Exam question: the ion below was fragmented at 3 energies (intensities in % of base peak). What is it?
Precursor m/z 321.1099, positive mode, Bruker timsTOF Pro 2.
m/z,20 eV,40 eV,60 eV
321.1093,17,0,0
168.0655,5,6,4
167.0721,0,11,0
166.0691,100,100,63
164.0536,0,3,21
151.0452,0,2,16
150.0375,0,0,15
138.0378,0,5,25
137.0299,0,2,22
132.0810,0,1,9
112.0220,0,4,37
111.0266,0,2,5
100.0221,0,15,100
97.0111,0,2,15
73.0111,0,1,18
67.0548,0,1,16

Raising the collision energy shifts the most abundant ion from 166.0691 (C9H12NS+) to 100.0221 (C4H6NS+).
Q: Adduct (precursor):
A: [M+H]+
Q: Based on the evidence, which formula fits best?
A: C16H20N2OS2
Q: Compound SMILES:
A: Cc1csc(C2(NC(=O)CCc3ccsc3)CCCC2)n1
